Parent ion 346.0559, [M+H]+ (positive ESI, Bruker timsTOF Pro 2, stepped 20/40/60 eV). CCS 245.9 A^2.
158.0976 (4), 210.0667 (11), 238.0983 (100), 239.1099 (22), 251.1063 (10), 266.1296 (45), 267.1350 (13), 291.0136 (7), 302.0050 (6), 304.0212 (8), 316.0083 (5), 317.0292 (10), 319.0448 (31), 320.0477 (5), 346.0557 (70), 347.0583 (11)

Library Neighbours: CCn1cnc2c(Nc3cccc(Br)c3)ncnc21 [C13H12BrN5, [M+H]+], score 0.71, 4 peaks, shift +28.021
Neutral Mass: 345.0477
Formula: C16H16BrN3O
Precursor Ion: C16H17BrN3O+
Smiles: CCc1cc(Br)cc2c1N(C(=O)c1cncnc1)CCC2
Name: 6-bromo-8-ethyl-1-(pyrimidine-5-carbonyl)-1,2,3,4-tetrahydroquinoline
